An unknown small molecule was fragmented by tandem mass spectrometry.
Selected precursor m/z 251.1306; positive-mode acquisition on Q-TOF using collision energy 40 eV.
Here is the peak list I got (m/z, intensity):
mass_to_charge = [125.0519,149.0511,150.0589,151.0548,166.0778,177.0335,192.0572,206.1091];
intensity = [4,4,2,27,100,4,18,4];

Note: [M+H]+ assumed; M = 251.1306 - 1.0073 = 250.1233 Da.
Formula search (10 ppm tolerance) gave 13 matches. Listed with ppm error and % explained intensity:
C12H15FN4O +1.3 ppm, 81%
C15H14N4 +5.9 ppm, 77%
C7H18N6O2S +8.5 ppm, 65%
The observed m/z 206.1091 matches C11H13FN3+, which is contained in C12H15FN4O and absent from C15H14N4.
Highest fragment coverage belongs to C12H15FN4O, which deviates by +1.3 ppm and has RDBE 7.
How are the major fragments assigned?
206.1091 C11H13FN3+, loss of formamide (or NH3 + CO) (CH3NO)
192.0572 C9H7FN3O+, loss of C3H9N
177.0335 C8H4FN3O+, loss of C4H12N
166.0778 C8H9FN3+, loss of C4H7NO
149.0511 C8H6FN2+, loss of C4H10N2O
Name: (2S)-2-amino-N-(5-fluoro-1-methyl-1H-1,3-benzodiazol-2-yl)butanamide; Formula: C12H15FN4O; SMILES: CCC(N)C(=O)Nc1nc2cc(F)ccc2n1C
